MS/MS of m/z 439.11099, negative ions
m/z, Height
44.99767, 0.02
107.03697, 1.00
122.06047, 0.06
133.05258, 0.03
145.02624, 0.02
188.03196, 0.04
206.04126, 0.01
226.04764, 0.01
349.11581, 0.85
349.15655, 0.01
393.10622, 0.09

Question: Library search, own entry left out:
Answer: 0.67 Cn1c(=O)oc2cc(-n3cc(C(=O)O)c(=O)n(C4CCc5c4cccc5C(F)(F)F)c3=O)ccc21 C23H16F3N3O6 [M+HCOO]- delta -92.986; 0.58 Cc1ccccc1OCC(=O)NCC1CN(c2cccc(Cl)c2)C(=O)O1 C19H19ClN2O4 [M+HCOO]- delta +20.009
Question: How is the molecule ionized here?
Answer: [M+HCOO]-
Question: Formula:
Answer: C19H17F3N2O4
Question: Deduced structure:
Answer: COc1ccc(N2CC(CNC(=O)c3cccc(C(F)(F)F)c3)OC2=O)cc1
Question: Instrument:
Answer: Orbitrap ID-X
Question: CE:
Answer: NCE 15/20/60 merged
